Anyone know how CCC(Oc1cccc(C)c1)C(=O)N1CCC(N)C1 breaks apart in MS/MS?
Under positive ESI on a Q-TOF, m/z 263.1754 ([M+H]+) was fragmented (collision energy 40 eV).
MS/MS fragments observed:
70.065;0.13 [C4H8N+] 82.064;0.03 [C5H8N+] 85.040;0.15 [C3H5N2O+] 85.076;0.08 [C4H9N2+]
87.092;0.16 [C4H11N2+] 91.055;0.79 [C7H7+] 93.070;0.15 [C7H9+] 99.093;0.03 [C5H11N2+]
103.054;0.02 [C8H7+] 107.049;0.08 [C7H7O+] 109.065;0.11 [C7H9O+] 110.096;0.07 [C7H12N+]
116.062;0.05 [C9H8+] 121.065;1.00 [C8H9O+] 124.075;0.04 [C7H10NO+] 127.123;0.06 [C7H15N2+]
129.070;0.03 [C10H9+] 141.103;0.58 [C7H13N2O+] 149.097;0.28 [C10H13O+] 156.125;0.03 [C8H16N2O+]
